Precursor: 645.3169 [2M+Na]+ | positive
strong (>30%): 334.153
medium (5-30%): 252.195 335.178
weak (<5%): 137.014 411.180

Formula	C18H21N3O2
Fragments	334.153 C18H21N3NaO2+
Rdbe	10
Smiles	Cc1cc(O)nc(C(=O)N2CCCN(c3ccccc3)CC2)c1
Instrument	Bruker timsTOF Pro 2
Collision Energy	stepped 20/40 eV
Ccs	288.9
